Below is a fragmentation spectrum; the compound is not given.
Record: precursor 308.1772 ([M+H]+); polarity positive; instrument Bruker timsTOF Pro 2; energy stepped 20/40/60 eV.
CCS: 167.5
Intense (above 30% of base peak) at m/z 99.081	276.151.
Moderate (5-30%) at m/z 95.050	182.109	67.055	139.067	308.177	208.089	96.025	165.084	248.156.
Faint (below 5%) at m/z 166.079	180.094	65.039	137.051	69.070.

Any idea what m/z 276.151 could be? C15H19FN3O+. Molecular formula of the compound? C16H22FN3O2. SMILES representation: C1(OC)(C(=O)N2CCN(c3ccc(F)cn3)CC2)CCCC1.
